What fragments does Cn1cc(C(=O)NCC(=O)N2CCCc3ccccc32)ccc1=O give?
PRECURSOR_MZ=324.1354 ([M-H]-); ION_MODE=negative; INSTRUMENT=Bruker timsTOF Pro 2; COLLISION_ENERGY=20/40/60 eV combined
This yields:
ions <- data.frame(mz_array = c(121.0178, 130.0653, 132.0320, 132.0809, 136.0415, 163.0508, 191.0461, 324.1402),
  intensity_array = c(3.4, 7.3, 13.5, 10.2, 2.0, 26.1, 100.0, 2.2),
  ion = c("C6H3NO2-", "C9H8N-", "C7H4N2O-", "C9H10N-", "C7H6NO2-", "C8H7N2O2-", "C9H7N2O3-", "C18H18N3O3-"))
Collision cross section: 181.9
